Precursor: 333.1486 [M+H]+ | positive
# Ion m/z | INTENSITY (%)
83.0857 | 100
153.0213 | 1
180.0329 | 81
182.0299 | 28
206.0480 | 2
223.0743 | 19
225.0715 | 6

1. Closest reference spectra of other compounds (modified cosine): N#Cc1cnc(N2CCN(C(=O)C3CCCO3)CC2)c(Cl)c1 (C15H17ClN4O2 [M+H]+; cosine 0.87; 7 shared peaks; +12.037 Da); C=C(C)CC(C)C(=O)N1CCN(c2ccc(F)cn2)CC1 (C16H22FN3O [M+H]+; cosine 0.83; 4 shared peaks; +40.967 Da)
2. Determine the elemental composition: C17H21ClN4O
3. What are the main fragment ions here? 223.0743 C10H12ClN4+, 180.0329 C8H7ClN3+, 83.0857 C6H11+
4. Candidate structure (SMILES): N#Cc1cnc(N2CCN(C(=O)C3CCCCC3)CC2)c(Cl)c1
5. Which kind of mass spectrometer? Bruker timsTOF Pro 2
6. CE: 40 eV
7. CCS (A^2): 185.2
